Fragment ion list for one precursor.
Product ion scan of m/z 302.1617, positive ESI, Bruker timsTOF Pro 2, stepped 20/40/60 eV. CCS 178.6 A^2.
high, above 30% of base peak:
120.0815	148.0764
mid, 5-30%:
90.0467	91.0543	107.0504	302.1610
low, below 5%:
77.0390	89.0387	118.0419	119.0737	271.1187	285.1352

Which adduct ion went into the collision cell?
[M+H]+
Proposed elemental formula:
C15H19N5O2
Write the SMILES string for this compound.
CCCc1nc(C(N)=O)nn1Cc1ccc(C(=O)NC)cc1
